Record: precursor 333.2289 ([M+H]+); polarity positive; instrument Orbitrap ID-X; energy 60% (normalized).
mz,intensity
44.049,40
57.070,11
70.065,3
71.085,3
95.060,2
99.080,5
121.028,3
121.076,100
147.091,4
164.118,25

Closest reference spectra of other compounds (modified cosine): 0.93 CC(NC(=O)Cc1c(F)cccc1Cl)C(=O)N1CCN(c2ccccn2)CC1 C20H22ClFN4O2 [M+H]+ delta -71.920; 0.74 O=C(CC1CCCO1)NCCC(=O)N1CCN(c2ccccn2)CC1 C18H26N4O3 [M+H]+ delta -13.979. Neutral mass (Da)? 332.2212. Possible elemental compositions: C11H28N10S (-0.9 ppm), C18H28N4O2 (+1.2 ppm), C15H29FN4O3 (-2.2 ppm), C18H36OS2 (+2.6 ppm), C17H33ClN2O2 (-4.3 ppm); 7 CHNOPSFCl formulas within 5 ppm. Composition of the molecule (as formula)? C18H28N4O2. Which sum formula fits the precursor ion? C18H29N4O2+. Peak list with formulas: 164.118 C9H14N3+; 121.076 C7H9N2+; 99.080 C6H11O+; 57.070 C4H9+; 44.049 C2H6N+. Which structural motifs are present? amide, pyridine, piperazine. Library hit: 3,3-DIMETHYL-N-{1-OXO-1-[4-(PYRIDIN-2-YL)PIPERAZIN-1-YL]PROPAN-2-YL}BUTANAMIDE. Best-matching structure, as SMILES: C(=O)(C(C)NC(=O)CC(C)(C)C)N1CCN(c2ccccn2)CC1.
